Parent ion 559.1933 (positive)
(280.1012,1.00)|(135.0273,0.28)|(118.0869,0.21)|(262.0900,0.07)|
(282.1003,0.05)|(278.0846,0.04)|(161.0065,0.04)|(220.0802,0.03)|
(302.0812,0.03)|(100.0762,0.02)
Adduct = [2M+H]+
Neutral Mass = 279.0929
Formula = C14H17NO3S
Fragments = 280.1012 C14H18NO3S+; 135.0273 C8H7S+; 118.0869 C5H12NO2+
Smiles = c1cccc2c1C(C(=O)N(CC)CCC(=O)O)CS2
Instrument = Bruker timsTOF Pro 2
Collision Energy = stepped 20/40/60 eV
Ccs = 212.5
